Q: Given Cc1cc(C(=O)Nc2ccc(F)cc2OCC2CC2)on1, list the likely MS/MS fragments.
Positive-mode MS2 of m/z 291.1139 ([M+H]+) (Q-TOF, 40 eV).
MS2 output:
large [30-100%]: 82.0291; 98.0401; 110.0239; 126.0354. medium [5-30%]: 84.0441; 96.0443; 164.0519; 231.0577.
Collision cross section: 168.4
